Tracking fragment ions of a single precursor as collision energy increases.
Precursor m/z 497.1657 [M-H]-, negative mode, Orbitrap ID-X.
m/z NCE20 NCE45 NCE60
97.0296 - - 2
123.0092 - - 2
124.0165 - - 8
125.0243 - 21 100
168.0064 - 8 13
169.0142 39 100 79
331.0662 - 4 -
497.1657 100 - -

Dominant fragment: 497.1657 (C23H29O12-) at low energy, 125.0243 (C6H5O3-) at high energy.
Formula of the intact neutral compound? C23H30O12
What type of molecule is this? Hydrolyzable tannins
From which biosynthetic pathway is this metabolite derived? Shikimates and Phenylpropanoids; Phenolic acids (C6-C1); Gallotannins
Identify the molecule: cypellocarpin A
Tentative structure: OC1C(COC(=O)C2=CCC(C(C)(C)O)CC2)OC(Oc2cc(C(=O)O)cc(O)c2O)C(O)C1O
